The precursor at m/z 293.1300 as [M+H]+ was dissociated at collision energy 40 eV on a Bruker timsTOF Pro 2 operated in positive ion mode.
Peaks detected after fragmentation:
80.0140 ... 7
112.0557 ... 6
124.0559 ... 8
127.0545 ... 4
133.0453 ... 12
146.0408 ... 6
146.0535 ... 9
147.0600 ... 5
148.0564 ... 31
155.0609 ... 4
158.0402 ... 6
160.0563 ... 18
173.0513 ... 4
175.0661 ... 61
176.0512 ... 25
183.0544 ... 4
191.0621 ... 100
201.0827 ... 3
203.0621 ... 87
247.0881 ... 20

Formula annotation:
C15H17FN2O3
SMILES:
CCOCC(O)Cn1nc(-c2ccccc2F)ccc1=O
